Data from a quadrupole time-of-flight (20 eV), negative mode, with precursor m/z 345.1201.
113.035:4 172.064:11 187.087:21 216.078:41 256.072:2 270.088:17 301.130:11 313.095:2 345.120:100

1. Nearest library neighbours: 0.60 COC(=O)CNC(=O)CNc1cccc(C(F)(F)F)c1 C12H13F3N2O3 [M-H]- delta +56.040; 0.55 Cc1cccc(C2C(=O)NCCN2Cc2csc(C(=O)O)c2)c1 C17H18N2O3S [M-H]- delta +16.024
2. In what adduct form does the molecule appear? [M-H]-
3. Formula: C16H18N4O5
4. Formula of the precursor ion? C16H17N4O5-
5. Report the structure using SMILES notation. COc1ccc(C)cc1-n1ccc(C(=O)NCC(=O)NCC(=O)O)n1
6. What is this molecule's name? 2-(2-{[1-(2-methoxy-5-methylphenyl)-1H-pyrazol-3-yl]formamido}acetamido)acetic acid
